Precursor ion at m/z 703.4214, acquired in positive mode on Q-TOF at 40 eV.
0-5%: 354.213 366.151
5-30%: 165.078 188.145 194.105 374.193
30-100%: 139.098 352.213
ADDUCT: [2M+H]+
NEUTRAL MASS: 351.2059
FORMULA: C20H25N5O
SMILES: O=C(NCc1nnc2n1CCC2)N1CC2CCCCC21c1ccccc1
